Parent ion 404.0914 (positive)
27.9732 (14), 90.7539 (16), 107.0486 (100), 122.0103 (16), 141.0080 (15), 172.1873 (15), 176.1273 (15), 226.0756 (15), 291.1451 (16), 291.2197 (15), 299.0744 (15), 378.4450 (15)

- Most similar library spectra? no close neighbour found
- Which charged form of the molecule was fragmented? [M+H]+
- Composition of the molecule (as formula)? C18H17N3O6S
- Name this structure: 5-amino-1-(4-methoxybenzenesulfonyl)-1H-pyrazol-3-yl 3-methoxybenzoate
- Inferred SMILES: COc1ccc(S(=O)(=O)n2nc(OC(=O)c3cccc(OC)c3)cc2N)cc1
- MS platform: Bruker timsTOF Pro 2
- Energy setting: 60 eV
- CCS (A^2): 275.0
